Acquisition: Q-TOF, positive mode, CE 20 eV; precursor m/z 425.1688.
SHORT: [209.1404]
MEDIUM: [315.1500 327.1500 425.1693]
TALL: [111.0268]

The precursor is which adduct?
[M+H]+
What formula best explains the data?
C19H28N4O3S2
Structure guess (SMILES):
Cc1cc(NC(=O)CN(Cc2ccc(C)s2)C(C)C)n(C2CCS(=O)(=O)C2)n1
